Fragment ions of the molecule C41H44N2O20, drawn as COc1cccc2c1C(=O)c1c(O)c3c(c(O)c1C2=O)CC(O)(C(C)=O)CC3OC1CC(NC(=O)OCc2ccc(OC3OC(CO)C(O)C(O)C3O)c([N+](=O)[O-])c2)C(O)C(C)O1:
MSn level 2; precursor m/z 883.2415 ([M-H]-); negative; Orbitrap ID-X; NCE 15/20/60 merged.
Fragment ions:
strong (>30%): 379.0808 321.0393 361.0702 335.0550 293.0446
medium (5-30%): 168.0296 320.0313 526.1692 346.0463 363.0486 319.0601 292.0372 304.0362 297.1082 541.1340 318.0515
